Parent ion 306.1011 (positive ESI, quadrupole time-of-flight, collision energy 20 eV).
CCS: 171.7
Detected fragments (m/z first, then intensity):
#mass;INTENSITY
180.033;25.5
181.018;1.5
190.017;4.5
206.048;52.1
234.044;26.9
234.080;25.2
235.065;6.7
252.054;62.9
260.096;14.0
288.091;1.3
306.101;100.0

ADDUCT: [M+H]+
NEUTRAL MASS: 305.0931
FORMULA: C15H16ClN3O2
RDBE: 9
GROUPS: amide, pyridine, aryl chloride
NAME: N-(6-chloro-1,8-naphthyridin-2-yl)-2-(cyclopropylmethoxy)propanamide
SMILES: CC(OCC1CC1)C(=O)Nc1ccc2cc(Cl)cnc2n1
